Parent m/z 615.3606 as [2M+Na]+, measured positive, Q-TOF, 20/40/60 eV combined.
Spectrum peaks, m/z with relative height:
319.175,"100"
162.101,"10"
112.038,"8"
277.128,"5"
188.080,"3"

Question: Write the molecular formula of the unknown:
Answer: C14H24N4O3
Question: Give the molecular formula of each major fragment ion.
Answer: 319.175 C14H24N4NaO3+, 277.128 C11H18N4NaO3+, 162.101 C7H13N3Na+, 112.038 C3H7NNaO2+
Question: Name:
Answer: propan-2-yl 3-({[5-methyl-1-(propan-2-yl)-1H-pyrazol-3-yl]carbamoyl}amino)propanoate
Question: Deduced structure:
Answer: Cc1cc(NC(=O)NCCC(=O)OC(C)C)nn1C(C)C
